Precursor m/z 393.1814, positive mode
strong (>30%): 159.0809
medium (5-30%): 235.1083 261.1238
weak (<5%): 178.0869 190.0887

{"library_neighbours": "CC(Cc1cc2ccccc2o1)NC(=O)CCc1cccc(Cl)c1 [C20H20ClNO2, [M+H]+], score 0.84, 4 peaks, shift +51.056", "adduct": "[M+H]+", "formula": "C23H24N2O4", "precursor_ion": "C23H25N2O4+", "fragments": "261.1238 C14H17N2O3+; 235.1083 C12H15N2O3+; 178.0869 C10H12NO2+; 159.0809 C11H11O+", "groups": "amide; lactam; benzene ring; furan", "smiles": "Cc1c(C(C)NC(=O)COc2ccc(N3CCCC3=O)cc2)oc2ccccc12", "instrument": "Bruker timsTOF Pro 2", "collision_energy": "20 eV", "ccs": "191.0"}
